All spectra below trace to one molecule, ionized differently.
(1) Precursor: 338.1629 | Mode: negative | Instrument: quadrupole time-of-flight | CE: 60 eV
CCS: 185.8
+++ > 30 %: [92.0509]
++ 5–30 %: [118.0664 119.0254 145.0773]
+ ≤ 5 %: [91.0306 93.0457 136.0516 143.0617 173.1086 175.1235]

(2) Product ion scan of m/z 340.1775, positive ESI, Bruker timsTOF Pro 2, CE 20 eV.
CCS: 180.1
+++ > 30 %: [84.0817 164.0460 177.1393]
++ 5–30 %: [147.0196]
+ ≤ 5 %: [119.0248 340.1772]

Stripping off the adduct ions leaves 339.1702 from 338.1629 as [M-H]-; 339.1702 from 340.1775 as [M+H]+.
Q: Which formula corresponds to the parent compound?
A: C18H21N5O2
Q: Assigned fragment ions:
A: from the [M-H]- precursor, 145.0773 C9H9N2-, 136.0516 C6H6N3O-, 119.0254 C6H3N2O-, 118.0664 C8H8N-, 92.0509 C6H6N-
Q: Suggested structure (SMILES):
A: NC(=O)c1ccc(NC(=O)N2CCCC(Nc3ccccc3)C2)cn1
